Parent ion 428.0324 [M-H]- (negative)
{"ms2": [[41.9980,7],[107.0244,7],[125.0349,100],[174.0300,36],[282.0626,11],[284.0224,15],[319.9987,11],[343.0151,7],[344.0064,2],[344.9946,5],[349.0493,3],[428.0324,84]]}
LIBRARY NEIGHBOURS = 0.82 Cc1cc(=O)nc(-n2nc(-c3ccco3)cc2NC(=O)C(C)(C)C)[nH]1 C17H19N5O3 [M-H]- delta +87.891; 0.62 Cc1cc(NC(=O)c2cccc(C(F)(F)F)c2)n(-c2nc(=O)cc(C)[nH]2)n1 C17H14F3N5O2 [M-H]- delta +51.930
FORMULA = C19H13Cl2N5O3
SMILES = Clc1cc(Cl)ccc1C(=O)Nc1cc(-c2ccco2)nn1-c1nc(=O)cc(C)[nH]1
INSTRUMENT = Orbitrap ID-X
COLLISION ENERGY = NCE 20/45/60 merged
